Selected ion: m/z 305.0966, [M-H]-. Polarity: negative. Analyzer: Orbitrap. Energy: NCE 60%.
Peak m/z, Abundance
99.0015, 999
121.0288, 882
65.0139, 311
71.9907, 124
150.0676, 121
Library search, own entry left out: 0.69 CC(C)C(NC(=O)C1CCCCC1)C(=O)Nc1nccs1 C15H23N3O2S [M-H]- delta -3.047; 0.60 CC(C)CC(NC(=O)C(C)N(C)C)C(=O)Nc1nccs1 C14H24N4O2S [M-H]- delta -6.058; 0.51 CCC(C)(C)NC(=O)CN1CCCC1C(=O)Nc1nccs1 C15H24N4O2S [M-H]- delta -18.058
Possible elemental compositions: C15H18N2O3S (+0.2 ppm), C18H14F4 (+2.3 ppm), C12H19FN2O4S (-3.5 ppm); 26 CHNOPSFCl formulas within 5 ppm
Deduce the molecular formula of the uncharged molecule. C15H18N2O3S
Please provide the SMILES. CCOc1ccc(CC(=O)Nc2nccs2)cc1OCC
